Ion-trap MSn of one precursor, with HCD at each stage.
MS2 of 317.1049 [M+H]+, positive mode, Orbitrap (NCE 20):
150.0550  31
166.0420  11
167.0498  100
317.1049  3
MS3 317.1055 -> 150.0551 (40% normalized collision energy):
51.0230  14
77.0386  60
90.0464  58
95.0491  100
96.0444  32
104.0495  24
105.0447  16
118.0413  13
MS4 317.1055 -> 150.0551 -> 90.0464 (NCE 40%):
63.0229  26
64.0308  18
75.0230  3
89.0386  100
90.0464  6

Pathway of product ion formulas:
C17H18ClN2O2+ -(C9H10ClN)-> C8H8NO2+ -(CH2NO2)-> C7H6+
- Based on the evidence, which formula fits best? C17H17ClN2O2
- Structure, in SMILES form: O=C(NO)c1ccc(CN2CCCc3cc(Cl)ccc32)cc1
